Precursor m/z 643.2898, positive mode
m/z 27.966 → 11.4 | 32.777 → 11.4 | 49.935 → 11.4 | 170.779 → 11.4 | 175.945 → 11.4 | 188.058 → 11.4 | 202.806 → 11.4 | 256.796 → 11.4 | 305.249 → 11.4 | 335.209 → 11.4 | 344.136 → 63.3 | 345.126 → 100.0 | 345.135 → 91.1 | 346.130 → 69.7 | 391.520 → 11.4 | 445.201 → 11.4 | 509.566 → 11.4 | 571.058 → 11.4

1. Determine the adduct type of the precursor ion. [2M+H]+
2. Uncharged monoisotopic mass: 321.1399
3. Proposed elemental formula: C17H23NO3S
4. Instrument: Bruker timsTOF Pro 2
5. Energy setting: 40 eV
6. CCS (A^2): 237.6
